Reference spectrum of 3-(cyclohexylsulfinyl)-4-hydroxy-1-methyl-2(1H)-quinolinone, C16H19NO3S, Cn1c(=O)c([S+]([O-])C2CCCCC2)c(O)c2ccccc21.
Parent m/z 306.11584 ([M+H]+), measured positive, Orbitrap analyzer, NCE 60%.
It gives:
tall (> 30 %): 178.03221 [C9H8NOS+]. medium (5–30 %): 134.06003 [C8H8NO+],150.03720,162.05502 [C9H8NO2+]. short (≤ 5 %): 55.05424 [C4H7+],116.04951 [C8H6N+],117.05736 [C8H7N+],137.00563.
